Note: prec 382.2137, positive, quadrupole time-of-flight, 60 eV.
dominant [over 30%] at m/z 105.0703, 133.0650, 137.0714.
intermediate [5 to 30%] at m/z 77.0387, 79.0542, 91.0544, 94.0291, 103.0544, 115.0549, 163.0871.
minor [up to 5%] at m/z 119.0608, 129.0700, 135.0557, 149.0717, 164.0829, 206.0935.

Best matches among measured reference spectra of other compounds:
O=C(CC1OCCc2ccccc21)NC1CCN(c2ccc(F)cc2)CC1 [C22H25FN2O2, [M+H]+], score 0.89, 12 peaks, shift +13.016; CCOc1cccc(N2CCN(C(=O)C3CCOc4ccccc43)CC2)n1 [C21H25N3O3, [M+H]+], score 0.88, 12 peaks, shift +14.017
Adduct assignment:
[M+H]+
Formulas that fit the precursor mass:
C22H27N3O3 (+3.1 ppm), C19H28F5NO (-7.0 ppm), C15H32N3O6P (+9.3 ppm); 48 CHNOPSFCl formulas within 10 ppm
Molecular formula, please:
C22H27N3O3
Peak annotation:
163.0871 C9H11N2O+; 137.0714 C7H9N2O+; 133.0650 C9H9O+; 115.0549 C9H7+; 105.0703 C8H9+; 103.0544 C8H7+; 79.0542 C6H7+; 77.0387 C6H5+
Resolved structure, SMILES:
CCOc1cccc(N2CCN(C(=O)CC3OCCc4ccccc43)CC2)n1
